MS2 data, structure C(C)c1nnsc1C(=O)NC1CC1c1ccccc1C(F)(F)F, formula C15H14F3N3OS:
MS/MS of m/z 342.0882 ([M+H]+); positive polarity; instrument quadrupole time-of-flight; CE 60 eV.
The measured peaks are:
m/z & intensité & attribution \\
115.0334 & 100 &  \\
165.0515 & 32 & C10H7F2+ \\
145.0456 & 26 &  \\
100.0095 & 24 &  \\
164.0438 & 24 &  \\
85.0109 & 23 &  \\
70.9954 & 22 &  \\
113.0173 & 17 & C4H5N2S+ \\
115.0549 & 14 &  \\
116.0609 & 13 &  \\
133.0460 & 11 &  \\
159.0422 & 11 & C8H6F3+ \\
